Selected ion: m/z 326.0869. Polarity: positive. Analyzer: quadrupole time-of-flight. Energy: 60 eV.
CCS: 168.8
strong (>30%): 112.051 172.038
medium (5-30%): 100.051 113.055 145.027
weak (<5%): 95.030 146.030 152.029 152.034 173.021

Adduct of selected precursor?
[M+H]+
State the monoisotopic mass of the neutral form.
325.0787
Interpret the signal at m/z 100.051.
C3H6N3O+
Anyone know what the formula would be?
C13H10F3N5O2
What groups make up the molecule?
benzene ring; trifluoromethyl
Write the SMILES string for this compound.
Cn1cnn(Cc2nc(-c3cccc(C(F)(F)F)c3)no2)c1=O
